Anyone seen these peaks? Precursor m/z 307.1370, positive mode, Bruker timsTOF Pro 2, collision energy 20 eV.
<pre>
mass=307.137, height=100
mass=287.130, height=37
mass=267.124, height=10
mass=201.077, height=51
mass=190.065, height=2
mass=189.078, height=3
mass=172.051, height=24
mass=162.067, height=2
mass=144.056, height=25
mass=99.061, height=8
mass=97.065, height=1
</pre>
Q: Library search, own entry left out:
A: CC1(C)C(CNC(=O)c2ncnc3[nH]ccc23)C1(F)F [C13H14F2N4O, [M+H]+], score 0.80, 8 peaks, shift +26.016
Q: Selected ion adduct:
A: [M+H]+
Q: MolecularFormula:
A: C15H16F2N4O
Q: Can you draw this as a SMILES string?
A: C1C(C)C(F)(F)CCN1C(=O)c1cccc(-n2cccn2)n1
Q: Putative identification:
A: 2-(4,4-difluoro-3-methylpiperidine-1-carbonyl)-6-(1H-pyrazol-1-yl)pyridine
